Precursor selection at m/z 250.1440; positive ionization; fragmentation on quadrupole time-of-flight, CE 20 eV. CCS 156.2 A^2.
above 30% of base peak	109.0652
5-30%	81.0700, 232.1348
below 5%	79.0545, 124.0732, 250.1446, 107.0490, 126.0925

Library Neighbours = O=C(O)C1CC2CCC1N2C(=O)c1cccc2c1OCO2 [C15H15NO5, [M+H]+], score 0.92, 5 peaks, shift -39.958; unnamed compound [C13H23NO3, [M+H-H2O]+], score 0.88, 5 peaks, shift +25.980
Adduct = [M+H]+
Formula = C14H19NO3
Groups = carboxylic acid, amide
Smiles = O=C(O)C1CC1C1CC1NC(=O)C12CCCC1C2
